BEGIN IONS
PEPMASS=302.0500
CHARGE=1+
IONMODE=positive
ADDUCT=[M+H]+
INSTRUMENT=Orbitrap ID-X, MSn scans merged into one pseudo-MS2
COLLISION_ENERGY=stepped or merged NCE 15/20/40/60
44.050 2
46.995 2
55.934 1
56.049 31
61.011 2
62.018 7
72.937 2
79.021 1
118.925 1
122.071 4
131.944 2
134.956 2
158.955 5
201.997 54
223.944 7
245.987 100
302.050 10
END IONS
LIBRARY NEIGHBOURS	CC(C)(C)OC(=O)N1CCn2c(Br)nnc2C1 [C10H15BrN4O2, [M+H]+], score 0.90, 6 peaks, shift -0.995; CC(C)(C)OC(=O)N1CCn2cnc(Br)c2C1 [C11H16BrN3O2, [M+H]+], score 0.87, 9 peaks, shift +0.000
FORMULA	C11H16BrN3O2
SMILES	CC(C)(C)OC(=O)N1CCn2c(Br)cnc2C1
